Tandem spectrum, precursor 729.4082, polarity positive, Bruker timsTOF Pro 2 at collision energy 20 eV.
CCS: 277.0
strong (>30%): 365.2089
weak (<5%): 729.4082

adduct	[2M+H]+
formula	C20H24N6O
fragments	365.2089 C20H25N6O+
